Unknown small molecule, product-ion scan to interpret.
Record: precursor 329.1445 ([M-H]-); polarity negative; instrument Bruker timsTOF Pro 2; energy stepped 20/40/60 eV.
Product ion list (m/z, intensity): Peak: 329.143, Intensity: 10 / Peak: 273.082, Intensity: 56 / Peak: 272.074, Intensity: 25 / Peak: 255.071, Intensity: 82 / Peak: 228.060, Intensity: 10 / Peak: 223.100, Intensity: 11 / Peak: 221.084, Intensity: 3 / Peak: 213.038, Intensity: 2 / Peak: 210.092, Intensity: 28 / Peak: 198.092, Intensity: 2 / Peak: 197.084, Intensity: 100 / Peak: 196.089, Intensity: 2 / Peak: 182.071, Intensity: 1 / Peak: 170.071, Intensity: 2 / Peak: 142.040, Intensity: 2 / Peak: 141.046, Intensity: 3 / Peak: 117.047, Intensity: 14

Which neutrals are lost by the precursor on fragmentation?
C4H8 (butene) to 273.082
Anyone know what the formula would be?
C17H22N4OS
Compound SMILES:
c1(NCCS(=O)C(C)(C)C)nc2cc(C)nn2c2ccccc12
Substance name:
2-methyl-N-[2-(2-methylpropane-2-sulfinyl)ethyl]pyrazolo[1,5-a]quinazolin-5-amine
